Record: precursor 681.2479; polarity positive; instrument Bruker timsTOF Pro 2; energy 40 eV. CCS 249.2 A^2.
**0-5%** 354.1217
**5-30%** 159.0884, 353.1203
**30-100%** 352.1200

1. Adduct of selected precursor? [2M+Na]+
2. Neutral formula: C18H20ClN3O
